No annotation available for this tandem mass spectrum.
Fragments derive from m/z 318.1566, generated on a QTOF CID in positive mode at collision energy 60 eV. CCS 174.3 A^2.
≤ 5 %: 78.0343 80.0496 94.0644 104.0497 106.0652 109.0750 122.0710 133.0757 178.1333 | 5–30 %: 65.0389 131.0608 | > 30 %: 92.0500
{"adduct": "[M+H]+", "neutral_mass": "317.1488", "precursor_ion": "C15H20N5O3+", "fragments": "104.0497 C7H6N+; 92.0500 C6H6N+; 78.0343 C5H4N+; 65.0389 C5H5+", "formula": "C15H19N5O3", "rdbe": "9", "smiles": "CC1CN(C(=O)c2cn(Cc3ccccn3)nn2)CC(CO)O1"}
